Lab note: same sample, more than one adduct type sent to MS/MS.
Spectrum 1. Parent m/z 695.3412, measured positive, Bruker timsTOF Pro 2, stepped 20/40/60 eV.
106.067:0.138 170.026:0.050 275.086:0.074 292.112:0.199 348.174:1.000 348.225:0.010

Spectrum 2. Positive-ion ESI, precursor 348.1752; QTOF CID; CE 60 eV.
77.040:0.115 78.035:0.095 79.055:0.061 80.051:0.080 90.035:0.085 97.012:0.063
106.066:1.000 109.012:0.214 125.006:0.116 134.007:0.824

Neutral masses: 347.1670 from 695.3412 as [2M+H]+; 347.1679 from 348.1752 as [M+H]+.
State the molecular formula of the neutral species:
C18H25N3O2S
What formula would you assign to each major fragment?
from the [2M+H]+ precursor, 348.174 C18H26N3O2S+, 292.112 C14H18N3O2S+, 170.026 C7H8NO2S+, 106.067 C7H8N+
Annotated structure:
CC(NCc1ccccc1S(=O)(=O)NC(C)(C)C)c1ccncc1
